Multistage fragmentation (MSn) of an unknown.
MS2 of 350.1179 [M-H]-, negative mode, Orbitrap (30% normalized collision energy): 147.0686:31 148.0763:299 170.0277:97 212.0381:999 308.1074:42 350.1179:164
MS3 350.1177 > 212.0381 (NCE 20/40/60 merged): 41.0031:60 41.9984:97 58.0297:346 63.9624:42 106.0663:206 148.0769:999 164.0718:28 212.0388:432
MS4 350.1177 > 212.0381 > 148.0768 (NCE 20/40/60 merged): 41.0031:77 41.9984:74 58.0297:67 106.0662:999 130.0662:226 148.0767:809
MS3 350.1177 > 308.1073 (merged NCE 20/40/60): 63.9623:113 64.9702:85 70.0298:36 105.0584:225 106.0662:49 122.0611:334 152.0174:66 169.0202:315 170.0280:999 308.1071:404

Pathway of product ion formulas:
C16H20N3O4S- -(C7H10N2O)-> C9H10NO3S- -(O2S)-> C9H10NO-
C16H20N3O4S- -(C2H2O)-> C14H18N3O3S-
Q: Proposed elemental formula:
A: C16H21N3O4S
Q: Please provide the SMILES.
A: CC(=O)Nc1cc(S(=O)(=O)N2CCN(C3CC3)C(=O)C2)ccc1C
